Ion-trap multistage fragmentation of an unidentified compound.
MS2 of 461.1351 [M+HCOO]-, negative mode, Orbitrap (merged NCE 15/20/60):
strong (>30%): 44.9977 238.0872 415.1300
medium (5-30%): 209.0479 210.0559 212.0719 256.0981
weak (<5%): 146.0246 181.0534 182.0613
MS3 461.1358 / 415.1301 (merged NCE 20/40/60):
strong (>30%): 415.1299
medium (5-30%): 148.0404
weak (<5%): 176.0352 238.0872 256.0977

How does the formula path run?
C25H21N2O7-, minus CH2O2 gives C24H19N2O5-
Formula: C24H20N2O5
Smiles: CCN1C(=O)c2ccccc2Oc2ccc(C(=O)NCc3ccc4c(c3)OCO4)cc21
Name: N-(1,3-BENZODIOXOL-5-YLMETHYL)-10-ETHYL-11-OXO-10,11-DIHYDRODIBENZO[B,F][1,4]OXAZEPINE-8-CARBOXAMIDE
